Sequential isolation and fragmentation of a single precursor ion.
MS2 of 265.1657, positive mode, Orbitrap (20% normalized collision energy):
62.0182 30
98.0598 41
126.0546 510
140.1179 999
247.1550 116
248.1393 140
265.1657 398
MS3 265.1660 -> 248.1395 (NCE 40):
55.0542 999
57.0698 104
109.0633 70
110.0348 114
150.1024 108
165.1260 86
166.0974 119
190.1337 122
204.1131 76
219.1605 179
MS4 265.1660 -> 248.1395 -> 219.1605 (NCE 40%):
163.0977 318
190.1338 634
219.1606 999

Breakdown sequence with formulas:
C13H21N4O2+ -(H3N)-> C13H18N3O2+
State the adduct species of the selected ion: [M+H]+. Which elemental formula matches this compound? C13H20N4O2. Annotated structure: CC(C)Cn1cc(NC(=O)C2CCNC(=O)C2)cn1.
